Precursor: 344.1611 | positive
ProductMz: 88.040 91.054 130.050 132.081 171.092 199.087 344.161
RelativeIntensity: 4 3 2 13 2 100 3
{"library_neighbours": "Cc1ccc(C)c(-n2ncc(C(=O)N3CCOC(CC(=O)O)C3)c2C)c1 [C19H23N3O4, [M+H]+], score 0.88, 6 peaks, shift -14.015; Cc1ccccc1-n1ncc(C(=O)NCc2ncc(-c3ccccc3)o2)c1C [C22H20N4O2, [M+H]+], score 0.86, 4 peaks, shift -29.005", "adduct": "[M+H]+", "formula": "C18H21N3O4", "smiles": "Cc1ccccc1-n1ncc(C(=O)N2CCOC(CC(=O)O)C2)c1C", "instrument": "Bruker timsTOF Pro 2", "collision_energy": "40 eV", "ccs": "181.6"}
